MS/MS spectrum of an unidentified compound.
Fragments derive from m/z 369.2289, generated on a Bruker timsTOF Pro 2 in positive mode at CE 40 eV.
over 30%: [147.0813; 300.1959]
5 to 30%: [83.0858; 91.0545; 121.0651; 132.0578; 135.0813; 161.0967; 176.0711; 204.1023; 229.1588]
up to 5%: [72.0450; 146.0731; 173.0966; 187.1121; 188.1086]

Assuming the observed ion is [M+H]+, M is 369.2289 - 1.0073 = 368.2216 Da.
Accurate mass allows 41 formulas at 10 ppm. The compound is C21H28N4O2 (+1.1 ppm, 10 rings plus double bonds).
Here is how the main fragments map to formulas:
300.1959 C19H26NO2+, loss of C2H3N3
229.1588 C16H21O+, loss of C5H8N4O
176.0711 C10H10NO2+, loss of C11H19N3
161.0967 C11H13O+, loss of C10H16N4O
147.0813 C10H11O+, loss of C11H18N4O
135.0813 C9H11O+, loss of C12H18N4O
83.0858 C6H11+, loss of C15H18N4O2
Substructure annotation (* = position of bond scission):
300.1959 *CCC(=O)N1Cc2cc(OC)ccc2CC1C1CCCCC1
229.1588 *Cc1cc(OC)ccc1CC(*)C1CCCCC1
135.0813 *Cc1ccc(OC)cc1C*
83.0858 *C1CCCCC1
Identified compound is 1-(3-cyclohexyl-7-methoxy-1,2,3,4-tetrahydroisoquinolin-2-yl)-3-(1H-1,2,3-triazol-1-yl)propan-1-one; C21H28N4O2; COc1ccc2c(c1)CN(C(=O)CCn1ccnn1)C(C1CCCCC1)C2
